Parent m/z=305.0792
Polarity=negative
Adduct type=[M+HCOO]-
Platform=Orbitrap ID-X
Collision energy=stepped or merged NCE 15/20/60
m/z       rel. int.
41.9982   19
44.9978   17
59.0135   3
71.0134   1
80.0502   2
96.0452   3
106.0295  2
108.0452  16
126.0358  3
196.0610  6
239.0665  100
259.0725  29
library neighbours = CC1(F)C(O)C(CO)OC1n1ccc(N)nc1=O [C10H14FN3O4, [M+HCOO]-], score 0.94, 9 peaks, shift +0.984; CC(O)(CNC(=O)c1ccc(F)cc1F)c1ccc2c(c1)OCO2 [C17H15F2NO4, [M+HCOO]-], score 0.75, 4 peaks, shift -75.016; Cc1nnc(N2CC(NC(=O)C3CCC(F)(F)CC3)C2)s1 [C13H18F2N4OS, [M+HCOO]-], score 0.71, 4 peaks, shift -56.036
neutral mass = 260.0808
formula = C10H13FN2O5
fragments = 259.0725 C10H12FN2O5-, 239.0665 C10H11N2O5-, 196.0610 C9H10NO4-, 41.9982 CNO-
neutral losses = CH2O2 (formic acid from the adduct) to 259.0725
diagnostic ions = 41.9982 = cyanate
class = Nucleosides, nucleotides, and analogues > Pyrimidine nucleosides > Pyrimidine 2-deoxyribonucleosides
groups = alcohol; pyrimidine
smiles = CC1(F)C(O)C(CO)OC1n1ccc(=O)[nH]c1=O
